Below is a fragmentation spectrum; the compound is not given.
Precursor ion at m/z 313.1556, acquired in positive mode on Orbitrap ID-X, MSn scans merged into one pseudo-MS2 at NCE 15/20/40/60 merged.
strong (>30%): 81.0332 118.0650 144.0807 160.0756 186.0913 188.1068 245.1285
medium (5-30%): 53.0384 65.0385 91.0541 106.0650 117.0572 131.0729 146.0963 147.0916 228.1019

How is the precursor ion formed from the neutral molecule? [M+H]+
exact_mass_neutral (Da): 312.1474
Composition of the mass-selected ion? C18H21N2O3+
MS2 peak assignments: 188.1068 C12H14NO+, 160.0756 C10H10NO+, 118.0650 C8H8N+
Suggest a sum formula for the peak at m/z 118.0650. C8H8N+
m/z 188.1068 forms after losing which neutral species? C6H7NO2
Molecular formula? C18H20N2O3
What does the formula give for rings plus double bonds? 10
Which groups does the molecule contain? amide; benzene ring; furan
Compound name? 1-(4-ACETAMIDOPHENYL)-N-[(FURAN-2-YL)METHYL]CYCLOBUTANE-1-CARBOXAMIDE
SMILES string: CC(=O)Nc1ccc(C2(C(=O)NCc3ccco3)CCC2)cc1
